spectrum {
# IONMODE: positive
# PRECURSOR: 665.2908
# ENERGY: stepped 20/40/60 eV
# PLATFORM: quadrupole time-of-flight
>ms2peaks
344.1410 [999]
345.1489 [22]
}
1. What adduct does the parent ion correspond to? [2M+Na]+
2. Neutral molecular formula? C16H23N3O2S
